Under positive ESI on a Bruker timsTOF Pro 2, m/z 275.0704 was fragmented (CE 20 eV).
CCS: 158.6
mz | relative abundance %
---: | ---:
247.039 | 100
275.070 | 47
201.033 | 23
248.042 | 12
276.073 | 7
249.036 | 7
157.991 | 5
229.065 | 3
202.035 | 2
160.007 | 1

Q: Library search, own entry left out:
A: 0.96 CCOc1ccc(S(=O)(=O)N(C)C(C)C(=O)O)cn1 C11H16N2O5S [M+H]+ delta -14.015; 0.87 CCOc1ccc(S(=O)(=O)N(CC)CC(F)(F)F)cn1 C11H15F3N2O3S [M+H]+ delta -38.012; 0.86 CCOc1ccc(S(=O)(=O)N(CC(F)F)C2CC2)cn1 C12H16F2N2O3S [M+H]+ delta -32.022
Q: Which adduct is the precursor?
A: [M+H]+
Q: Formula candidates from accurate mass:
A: C6H10F4N6S (+2.7 ppm), C10H14N2O5S (+2.8 ppm), C7H18N2O5S2 (-9.5 ppm); 47 CHNOPSFCl formulas within 10 ppm
Q: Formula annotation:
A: C10H14N2O5S
Q: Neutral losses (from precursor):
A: C2H4 (ethylene) to 247.039
Q: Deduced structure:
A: CCOc1ccc(S(=O)(=O)NC(C)C(=O)O)cn1
